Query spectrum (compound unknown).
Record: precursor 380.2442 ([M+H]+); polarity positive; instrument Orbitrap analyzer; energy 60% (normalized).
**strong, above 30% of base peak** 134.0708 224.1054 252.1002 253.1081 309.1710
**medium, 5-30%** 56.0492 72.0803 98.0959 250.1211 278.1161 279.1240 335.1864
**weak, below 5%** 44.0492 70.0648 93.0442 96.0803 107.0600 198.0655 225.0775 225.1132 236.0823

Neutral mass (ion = [M+H]+): 380.2442 - 1.0073 = 379.2369 Da.
Searched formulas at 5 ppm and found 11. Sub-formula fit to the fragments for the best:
C18H34FNO6 -0.2 ppm, 82%
C22H37NS2 +0.5 ppm, 70%
C22H29N5O -0.8 ppm, 93%
Chosen: C22H29N5O. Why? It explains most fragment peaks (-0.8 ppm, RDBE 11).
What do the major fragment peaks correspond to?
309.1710 C18H21N4O+, loss of C4H9N
278.1161 C16H14N4O+, loss of C6H16N
253.1081 C14H13N4O+, loss of C8H17N
252.1002 C14H12N4O+, loss of C8H18N
98.0959 C6H12N+, loss of C16H18N4O
Putative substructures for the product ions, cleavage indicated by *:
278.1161 *N(*)c1nccn2nc(-c3ccc(OCCCC)cc3)cc12
98.0959 *CCN(CC)CC*
Answer: 1-[2-(4-BUTOXYPHENYL)PYRAZOLO[1,5-A]PYRAZIN-4-YL]-4-ETHYLPIPERAZINE; C22H29N5O; CCCCOc1ccc(-c2cc3c(N4CCN(CC)CC4)nccn3n2)cc1
